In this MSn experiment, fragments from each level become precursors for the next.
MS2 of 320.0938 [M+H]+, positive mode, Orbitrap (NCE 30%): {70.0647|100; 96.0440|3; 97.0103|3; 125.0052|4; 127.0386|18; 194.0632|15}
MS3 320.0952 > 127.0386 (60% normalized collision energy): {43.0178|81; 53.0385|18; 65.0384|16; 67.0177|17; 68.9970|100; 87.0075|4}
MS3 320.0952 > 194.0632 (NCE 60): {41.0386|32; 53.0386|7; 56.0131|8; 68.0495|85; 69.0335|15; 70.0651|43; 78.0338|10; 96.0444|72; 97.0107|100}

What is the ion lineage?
C16H18NO4S+ -(C10H11NOS)-> C6H7O3+
C16H18NO4S+ -(C6H6O3)-> C10H12NOS+
Deduce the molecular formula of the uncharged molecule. C16H17NO4S
SMILES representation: Cc1cc(OC2CCN(C(=O)Cc3cccs3)C2)cc(=O)o1
